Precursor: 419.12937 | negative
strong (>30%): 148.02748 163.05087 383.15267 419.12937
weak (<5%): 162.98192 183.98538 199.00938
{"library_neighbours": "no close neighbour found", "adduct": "[M+Cl]-", "formula": "C20H21FN4O3", "groups": "aniline nitrogen; urea; benzene ring; pyrrolidine; aryl fluoride", "smiles": "Cn1c(=O)oc2cc(NC(=O)NCC3CCN(c4ccc(F)cc4)C3)ccc21", "instrument": "Orbitrap ID-X", "collision_energy": "NCE 15/20/60 merged"}
